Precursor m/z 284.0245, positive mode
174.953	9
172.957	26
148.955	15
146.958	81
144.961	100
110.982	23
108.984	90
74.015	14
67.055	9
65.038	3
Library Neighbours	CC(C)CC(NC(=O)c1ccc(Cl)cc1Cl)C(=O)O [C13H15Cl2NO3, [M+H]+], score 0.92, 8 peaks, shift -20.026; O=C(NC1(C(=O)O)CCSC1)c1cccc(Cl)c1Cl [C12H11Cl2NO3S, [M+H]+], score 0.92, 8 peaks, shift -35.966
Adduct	[M+H-CH3OH]+
Candidate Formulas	C7H14ClF4N3O2S (+1.0 ppm), C14H15Cl2NO3 (+1.7 ppm), C15H7F2N3O3 (-6.7 ppm), C14H10N3O4P (+8.1 ppm); 69 CHNOPSFCl formulas within 10 ppm
Formula	C14H15Cl2NO3
Precursor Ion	C13H12Cl2NO2+
Smiles	COC(=O)CC(NC(=O)c1cccc(Cl)c1Cl)C1CC1
Instrument	Bruker timsTOF Pro 2
Collision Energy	60 eV
Ccs	157.2
